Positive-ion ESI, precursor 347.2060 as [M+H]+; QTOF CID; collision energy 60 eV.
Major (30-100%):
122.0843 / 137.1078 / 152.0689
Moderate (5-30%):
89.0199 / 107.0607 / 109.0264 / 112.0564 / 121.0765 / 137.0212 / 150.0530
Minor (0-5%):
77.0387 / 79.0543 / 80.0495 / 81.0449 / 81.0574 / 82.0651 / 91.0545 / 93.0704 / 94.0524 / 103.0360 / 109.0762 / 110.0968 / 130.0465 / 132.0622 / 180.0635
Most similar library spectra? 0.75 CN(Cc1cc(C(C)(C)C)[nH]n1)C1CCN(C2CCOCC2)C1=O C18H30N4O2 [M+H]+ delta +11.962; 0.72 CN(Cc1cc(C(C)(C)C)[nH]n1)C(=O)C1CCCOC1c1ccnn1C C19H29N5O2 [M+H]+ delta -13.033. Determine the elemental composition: C16H25F3N4O. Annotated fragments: 152.0689 C6H9F3N+, 137.1078 C8H13N2+, 122.0843 C7H10N2+, 109.0264 C4H4F3+, 107.0607 C6H7N2+. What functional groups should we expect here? amide, tertiary amine, pyrrolidine, pyrazole, trifluoromethyl. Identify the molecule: (3S,4S)-N-[(5-tert-butyl-1H-pyrazol-3-yl)methyl]-N,1-dimethyl-4-(trifluoromethyl)pyrrolidine-3-carboxamide. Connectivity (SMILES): CN1CC(C(=O)N(C)Cc2cc(C(C)(C)C)[nH]n2)C(C(F)(F)F)C1.
